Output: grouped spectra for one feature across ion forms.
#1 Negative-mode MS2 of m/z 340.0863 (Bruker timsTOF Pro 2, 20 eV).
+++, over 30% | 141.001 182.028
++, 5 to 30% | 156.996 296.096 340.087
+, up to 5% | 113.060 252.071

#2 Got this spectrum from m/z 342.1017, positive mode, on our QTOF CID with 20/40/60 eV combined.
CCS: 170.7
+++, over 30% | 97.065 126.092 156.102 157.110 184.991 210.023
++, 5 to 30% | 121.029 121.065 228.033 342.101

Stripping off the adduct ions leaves 341.0936 from 340.0863 as [M-H]-, 341.0944 from 342.1017 as [M+H]+.
formula	C15H19NO6S
fragments	from the [M+H]+ precursor, 210.023 C9H8NO3S+; 157.110 C8H15NO2+; 156.102 C8H14NO2+; 126.092 C7H12NO+; 97.065 C6H9O+
smiles	O=C(O)c1ccccc1S(=O)(=O)N1CCOC2(CCOCC2)C1
